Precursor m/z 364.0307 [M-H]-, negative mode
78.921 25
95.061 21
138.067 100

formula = C15H16BrN3O3
groups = carboxylic acid; amide; benzene ring; pyrazole; aryl bromide
smiles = Cc1cc(C(=O)NC(CC(=O)O)c2cccc(Br)c2)nn1C
instrument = Bruker timsTOF Pro 2
collision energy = 40 eV
ccs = 188.8
